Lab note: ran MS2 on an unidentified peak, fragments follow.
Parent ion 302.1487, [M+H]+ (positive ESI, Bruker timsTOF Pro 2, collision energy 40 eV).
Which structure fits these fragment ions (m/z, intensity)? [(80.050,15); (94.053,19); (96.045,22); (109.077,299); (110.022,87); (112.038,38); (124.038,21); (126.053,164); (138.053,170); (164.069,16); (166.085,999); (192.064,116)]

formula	C14H18F3N3O
smiles	CN(C(=O)C1CCCN(CC(F)(F)F)C1)c1cccnc1
name	N-methyl-N-(pyridin-3-yl)-1-(2,2,2-trifluoroethyl)piperidine-3-carboxamide
